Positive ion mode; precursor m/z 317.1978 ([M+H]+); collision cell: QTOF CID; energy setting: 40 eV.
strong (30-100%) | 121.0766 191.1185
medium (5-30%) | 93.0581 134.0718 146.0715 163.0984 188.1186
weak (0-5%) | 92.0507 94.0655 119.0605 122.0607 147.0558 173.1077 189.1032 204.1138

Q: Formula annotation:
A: C17H24N4O2
Q: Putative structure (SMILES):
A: CCCC(=O)Nc1cccc(NCc2noc(CC(C)C)n2)c1
Q: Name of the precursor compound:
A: N-[3-({[5-(2-methylpropyl)-1,2,4-oxadiazol-3-yl]methyl}amino)phenyl]butanamide
